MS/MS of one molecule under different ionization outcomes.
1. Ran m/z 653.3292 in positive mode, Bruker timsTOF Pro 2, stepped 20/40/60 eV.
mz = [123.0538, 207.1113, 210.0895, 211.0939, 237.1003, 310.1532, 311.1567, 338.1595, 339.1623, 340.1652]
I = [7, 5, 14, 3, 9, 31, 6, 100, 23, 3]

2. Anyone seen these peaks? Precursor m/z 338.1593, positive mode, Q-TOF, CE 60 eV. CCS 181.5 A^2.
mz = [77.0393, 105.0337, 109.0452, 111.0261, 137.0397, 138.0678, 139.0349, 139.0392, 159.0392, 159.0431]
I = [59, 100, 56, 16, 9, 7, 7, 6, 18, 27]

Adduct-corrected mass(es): 315.1700 from 653.3292 as [2M+Na]+, 315.1701 from 338.1593 as [M+Na]+.
Formula: C16H21N5O2
Fragments: from the [2M+Na]+ precursor, 338.1595 C16H21N5NaO2+, 210.0895 C12H13NNaO+
Smiles: COCCn1nnc(C2(NC(=O)c3ccccc3)CCCC2)n1
